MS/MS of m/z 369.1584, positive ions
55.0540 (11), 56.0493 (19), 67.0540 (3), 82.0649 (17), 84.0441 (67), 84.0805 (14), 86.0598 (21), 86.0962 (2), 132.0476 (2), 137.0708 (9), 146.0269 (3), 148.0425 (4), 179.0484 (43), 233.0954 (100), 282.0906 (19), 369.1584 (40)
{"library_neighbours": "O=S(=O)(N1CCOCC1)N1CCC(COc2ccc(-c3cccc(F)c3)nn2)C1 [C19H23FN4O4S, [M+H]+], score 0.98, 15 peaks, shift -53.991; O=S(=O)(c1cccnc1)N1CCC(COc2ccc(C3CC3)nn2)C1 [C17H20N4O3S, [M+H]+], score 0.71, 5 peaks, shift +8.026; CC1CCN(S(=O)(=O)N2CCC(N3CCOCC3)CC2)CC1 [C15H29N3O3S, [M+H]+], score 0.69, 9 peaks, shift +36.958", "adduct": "[M+H]+", "neutral_mass": "368.1518", "formula": "C16H24N4O4S", "fragments": "233.0954 C9H17N2O3S+, 179.0484 C5H11N2O3S+, 84.0441 C4H6NO+", "smiles": "O=S(=O)(N1CCOCC1)N1CCC(COc2ccc(C3CC3)nn2)C1", "instrument": "Orbitrap ID-X", "collision_energy": "NCE 20/30/60 merged"}
